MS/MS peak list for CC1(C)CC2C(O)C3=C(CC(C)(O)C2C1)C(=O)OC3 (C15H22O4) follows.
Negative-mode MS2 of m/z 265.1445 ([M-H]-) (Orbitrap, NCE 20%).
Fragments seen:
265.143 50 = C15H21O4-; 247.133 7 = C15H19O3-; 221.154 100 = C14H21O2-;
203.143 13 = C14H19O-
